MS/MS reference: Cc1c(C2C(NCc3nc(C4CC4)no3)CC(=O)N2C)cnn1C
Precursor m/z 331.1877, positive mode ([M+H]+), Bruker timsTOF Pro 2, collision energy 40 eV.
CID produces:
109.0761 <94>
121.0759 <14>
125.0717 <34>
133.0761 <47>
135.0913 <31>
147.0894 <20>
148.0882 <45>
150.1027 <30>
160.0865 <21>
161.0712 <14>
162.0793 <31>
162.1029 <70>
164.1188 <18>
177.0894 <19>
178.0981 <23>
190.0977 <100>
